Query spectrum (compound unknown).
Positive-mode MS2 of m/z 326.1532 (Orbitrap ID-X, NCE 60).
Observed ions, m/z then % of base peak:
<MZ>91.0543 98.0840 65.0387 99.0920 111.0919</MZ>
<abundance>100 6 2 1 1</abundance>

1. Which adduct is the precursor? [M+H]+
2. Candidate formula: C15H23N3O3S
3. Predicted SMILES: CN1CCN(C(=O)CN(Cc2ccccc2)S(C)(=O)=O)CC1
4. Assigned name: N-benzyl-N-[2-(4-methylpiperazin-1-yl)-2-oxoethyl]methanesulfonamide
